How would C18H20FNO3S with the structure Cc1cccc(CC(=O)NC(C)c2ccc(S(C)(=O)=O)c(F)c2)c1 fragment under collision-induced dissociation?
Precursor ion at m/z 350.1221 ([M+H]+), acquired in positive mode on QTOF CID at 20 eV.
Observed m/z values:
105.0701 0.242 [C8H9+]
139.0557 0.071
150.0919 1.000 [C9H12NO+]
201.0384 0.220 [C9H10FO2S+]
350.1225 0.692 [C18H21FNO3S+]
CCS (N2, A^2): 185.6
